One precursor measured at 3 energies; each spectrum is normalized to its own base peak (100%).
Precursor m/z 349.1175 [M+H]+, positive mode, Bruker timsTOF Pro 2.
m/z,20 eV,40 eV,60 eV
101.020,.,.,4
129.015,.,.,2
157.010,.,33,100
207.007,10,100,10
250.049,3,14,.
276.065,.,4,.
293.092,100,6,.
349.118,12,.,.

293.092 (C12H13F4N2O2+) dominates at low energy and 157.010 (C7H3F2O2+) at high energy.
1. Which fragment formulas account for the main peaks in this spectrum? 293.092 C12H13F4N2O2+, 250.049 C10H8F4NO2+, 157.010 C7H3F2O2+
2. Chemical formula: C15H16F4N2O3
3. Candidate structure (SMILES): CCC(=O)N1CCN(C(=O)c2c(F)cc(OC(F)F)cc2F)CC1
4. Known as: 1-{4-[4-(difluoromethoxy)-2,6-difluorobenzoyl]piperazin-1-yl}propan-1-one
